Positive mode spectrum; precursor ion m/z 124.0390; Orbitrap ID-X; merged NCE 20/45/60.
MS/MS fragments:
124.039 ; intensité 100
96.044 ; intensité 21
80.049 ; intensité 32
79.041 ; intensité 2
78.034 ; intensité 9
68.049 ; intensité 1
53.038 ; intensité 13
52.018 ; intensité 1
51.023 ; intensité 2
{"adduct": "[M+H]+", "formula": "C6H5NO2", "class": "Pyridinecarboxylic acids and derivatives", "smiles": "O=C(O)c1cccnc1", "name": "nicotinic acid", "reported_from": "Homo sapiens, Angelica sinensis and 12 more"}
